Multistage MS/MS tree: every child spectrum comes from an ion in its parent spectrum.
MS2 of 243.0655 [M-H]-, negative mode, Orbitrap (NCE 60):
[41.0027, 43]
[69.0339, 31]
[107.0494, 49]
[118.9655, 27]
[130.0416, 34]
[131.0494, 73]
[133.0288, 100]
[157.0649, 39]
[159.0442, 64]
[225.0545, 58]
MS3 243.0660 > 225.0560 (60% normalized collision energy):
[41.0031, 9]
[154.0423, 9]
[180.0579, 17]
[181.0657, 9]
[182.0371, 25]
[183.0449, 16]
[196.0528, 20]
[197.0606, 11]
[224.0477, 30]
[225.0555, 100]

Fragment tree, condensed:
C14H11O4- -(H2O)-> C14H9O3-
Question: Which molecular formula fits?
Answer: C14H12O4
Question: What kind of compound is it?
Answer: Stilbenes
Question: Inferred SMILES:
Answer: Oc1cc(O)cc(C=Cc2c(O)cccc2O)c1
Question: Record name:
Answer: Gnetol
Question: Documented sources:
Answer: Gnetum ula, Gnetum montanum, Gnetum klossii and 5 more
